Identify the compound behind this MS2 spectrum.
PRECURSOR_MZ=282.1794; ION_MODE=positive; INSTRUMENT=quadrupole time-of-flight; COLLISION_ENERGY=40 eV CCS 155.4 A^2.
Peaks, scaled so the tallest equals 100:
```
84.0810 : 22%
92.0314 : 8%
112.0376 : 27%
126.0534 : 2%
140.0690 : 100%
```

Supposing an [M+H]+ ion, M works out to 282.1794 - 1.0073 = 281.1721 Da.
Mass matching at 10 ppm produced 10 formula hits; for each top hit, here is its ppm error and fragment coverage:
C14H26ClF2N -0.2 ppm, 18%
C12H22F3N3O +2.2 ppm, 100%
C10H19N9O +3.1 ppm, 95%
C15H21F2N3 +6.3 ppm, 18%
C9H23N5O5 +7.8 ppm, 95%
The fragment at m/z 92.0314 argues against C10H19N9O, since only C12H22F3N3O gives a fit, namely C3H4F2N+.
Consensus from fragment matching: C12H22F3N3O (+2.2 ppm error, RDBE 2).
Fragment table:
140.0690 C5H9F3N+, loss of C7H14N2O
112.0376 C3H5F3N+, loss of C9H18N2O
92.0314 C3H4F2N+, loss of C9H19FN2O
84.0810 C5H10N+, loss of C7H13F3N2O
Substructures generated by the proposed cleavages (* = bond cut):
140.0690 *CN(CC)CC(F)(F)F
84.0810 *CC1CCN(*)C1
We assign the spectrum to N-ethyl-3-{[ethyl(2,2,2-trifluoroethyl)amino]methyl}pyrrolidine-1-carboxamide, formula C12H22F3N3O, SMILES CCNC(=O)N1CCC(CN(CC)CC(F)(F)F)C1.
